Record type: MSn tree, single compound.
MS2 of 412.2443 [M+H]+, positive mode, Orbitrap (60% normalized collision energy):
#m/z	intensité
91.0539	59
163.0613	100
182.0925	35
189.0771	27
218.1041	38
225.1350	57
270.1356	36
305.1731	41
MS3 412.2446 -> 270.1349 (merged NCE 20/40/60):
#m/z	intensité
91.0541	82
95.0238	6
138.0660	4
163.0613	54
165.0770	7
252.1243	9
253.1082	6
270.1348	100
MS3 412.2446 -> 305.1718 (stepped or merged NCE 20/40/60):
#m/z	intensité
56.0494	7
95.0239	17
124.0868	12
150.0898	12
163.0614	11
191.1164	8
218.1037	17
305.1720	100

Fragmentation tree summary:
C21H30N7O2+ -(C7H14N2O)-> C14H16N5O+
C21H30N7O2+ -(C7H9N)-> C14H21N6O2+
FORMULA	C21H29N7O2
SMILES	CC(C)NC(=O)CN1CCN(c2ncc(C(=O)NCc3ccccc3)c(N)n2)CC1
NAME	4-AMINO-N-BENZYL-2-(4-{[(PROPAN-2-YL)CARBAMOYL]METHYL}PIPERAZIN-1-YL)PYRIMIDINE-5-CARBOXAMIDE
